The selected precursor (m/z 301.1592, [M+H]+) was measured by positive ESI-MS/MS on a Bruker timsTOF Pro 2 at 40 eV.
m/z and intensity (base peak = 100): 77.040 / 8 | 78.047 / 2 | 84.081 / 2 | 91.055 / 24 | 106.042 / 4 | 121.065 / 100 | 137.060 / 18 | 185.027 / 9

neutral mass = 300.1508
precursor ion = C14H25N2O3S+
fragments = 185.027 C8H9O3S+; 121.065 C8H9O+; 106.042 C7H6O+; 91.055 C7H7+; 77.040 C6H5+
diagnostic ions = 77.040 = phenyl
formula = C14H24N2O3S
rdbe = 4
groups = methoxy, primary amine, sulfonamide, benzene ring
name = N-(2-amino-2-ethylbutyl)-4-methoxy-2-methylbenzene-1-sulfonamide
smiles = CCC(N)(CC)CNS(=O)(=O)c1ccc(OC)cc1C
